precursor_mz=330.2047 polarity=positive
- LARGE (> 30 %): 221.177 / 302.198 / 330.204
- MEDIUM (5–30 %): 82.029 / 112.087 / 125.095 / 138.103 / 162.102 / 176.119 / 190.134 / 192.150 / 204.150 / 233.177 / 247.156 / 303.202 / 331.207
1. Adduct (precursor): [M+H]+
2. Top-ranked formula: C16H23N7O
3. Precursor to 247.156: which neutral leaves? C3H5N3
4. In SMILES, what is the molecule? CC(C)c1n[nH]c(C2CN(C(=O)c3cnnn3C)CC2C2CC2)n1
5. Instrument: Bruker timsTOF Pro 2
6. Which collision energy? stepped 20/40/60 eV
7. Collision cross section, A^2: 182.1
